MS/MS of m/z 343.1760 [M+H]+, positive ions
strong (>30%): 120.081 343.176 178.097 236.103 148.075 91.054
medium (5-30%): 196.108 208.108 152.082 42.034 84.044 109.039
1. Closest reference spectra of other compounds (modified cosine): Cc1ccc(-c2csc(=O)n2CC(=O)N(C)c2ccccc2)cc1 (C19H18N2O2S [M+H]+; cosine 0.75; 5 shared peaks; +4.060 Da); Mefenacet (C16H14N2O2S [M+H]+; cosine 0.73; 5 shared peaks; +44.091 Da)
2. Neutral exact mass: 342.1692
3. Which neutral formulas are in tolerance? C14H26F3N2O2P (+0.9 ppm), C18H22N4O3 (-1.4 ppm), C13H31ClN4S2 (+2.5 ppm), C11H28ClN6O2P (-3.7 ppm); 25 CHNOPSFCl formulas within 5 ppm
4. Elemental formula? C18H22N4O3
5. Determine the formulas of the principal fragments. 236.103 C11H14N3O3+, 178.097 C9H12N3O+, 148.075 C9H10NO+, 120.081 C8H10N+, 91.054 C7H7+
6. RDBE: 10
7. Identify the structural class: Benzene and substituted derivatives / Anilides
8. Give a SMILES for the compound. Cc1cc(=O)n(CC(=O)N(C)c2ccccc2)c(N2CCOCC2)n1
9. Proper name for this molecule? N-METHYL-2-[4-METHYL-2-(MORPHOLIN-4-YL)-6-OXO-1,6-DIHYDROPYRIMIDIN-1-YL]-N-PHENYLACETAMIDE
10. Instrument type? Orbitrap ID-X
11. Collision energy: stepped or merged NCE 20/30/45/60
